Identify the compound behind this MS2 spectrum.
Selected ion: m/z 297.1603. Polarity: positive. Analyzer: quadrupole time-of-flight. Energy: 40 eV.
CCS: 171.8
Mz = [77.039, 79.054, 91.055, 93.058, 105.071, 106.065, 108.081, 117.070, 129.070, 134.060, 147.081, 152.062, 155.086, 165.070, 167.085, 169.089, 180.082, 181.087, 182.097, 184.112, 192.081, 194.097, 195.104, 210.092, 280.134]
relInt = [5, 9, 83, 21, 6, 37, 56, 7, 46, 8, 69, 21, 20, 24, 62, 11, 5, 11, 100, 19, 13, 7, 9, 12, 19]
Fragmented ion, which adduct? [M+H]+. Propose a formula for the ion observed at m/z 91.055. C7H7+. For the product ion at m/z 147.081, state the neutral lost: C8H10N2O. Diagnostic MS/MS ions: 91.055 = benzyl/tropylium. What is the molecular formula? C18H20N2O2. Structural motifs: amide, benzene ring. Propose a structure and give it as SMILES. Cc1ccc(NC(=O)CCCc2ccccc2)cc1C(N)=O.
